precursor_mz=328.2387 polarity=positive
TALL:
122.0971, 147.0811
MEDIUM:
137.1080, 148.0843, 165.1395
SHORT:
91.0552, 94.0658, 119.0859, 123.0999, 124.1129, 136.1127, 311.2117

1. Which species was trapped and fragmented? [M+H]+
2. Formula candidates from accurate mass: C12H31ClFN7 (+0.2 ppm), C20H29N3O (+1.1 ppm), C10H27F2N9O (+2.3 ppm), C18H34NO2P (-3.9 ppm), C15H29F4N3 (+5.1 ppm); 12 CHNOPSFCl formulas within 10 ppm
3. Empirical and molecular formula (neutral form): C20H29N3O
4. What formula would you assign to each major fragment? 311.2117 C20H27N2O+; 165.1395 C10H17N2+; 147.0811 C10H11O+; 137.1080 C8H13N2+; 124.1129 C8H14N+; 122.0971 C8H12N+; 119.0859 C9H11+; 91.0552 C7H7+
5. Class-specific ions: 91.0552 = benzyl/tropylium
6. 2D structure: C1Cc2cc(CCN3CCN4CCCC4C34CC(N)C4)ccc2O1
7. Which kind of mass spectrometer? Bruker timsTOF Pro 2
8. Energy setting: 40 eV
9. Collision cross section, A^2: 177.0
